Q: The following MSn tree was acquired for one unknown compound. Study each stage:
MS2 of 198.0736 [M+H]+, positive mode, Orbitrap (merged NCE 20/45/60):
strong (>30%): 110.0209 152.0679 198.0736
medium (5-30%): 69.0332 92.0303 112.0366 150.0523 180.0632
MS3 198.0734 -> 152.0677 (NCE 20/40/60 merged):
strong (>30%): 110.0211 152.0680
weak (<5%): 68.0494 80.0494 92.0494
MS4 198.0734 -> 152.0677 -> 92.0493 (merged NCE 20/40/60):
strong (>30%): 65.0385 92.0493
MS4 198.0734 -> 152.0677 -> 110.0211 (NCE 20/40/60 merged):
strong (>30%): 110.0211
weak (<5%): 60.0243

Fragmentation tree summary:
C7H11F3NO2+ -(CH2O2)-> C6H9F3N+ -(F3H3)-> C6H6N+
C7H11F3NO2+ -(CH2O2)-> C6H9F3N+ -(C3H6)-> C3H3F3N+
{"formula": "C7H10F3NO2", "smiles": "O=C(O)C1CCN(CC(F)(F)F)C1"}
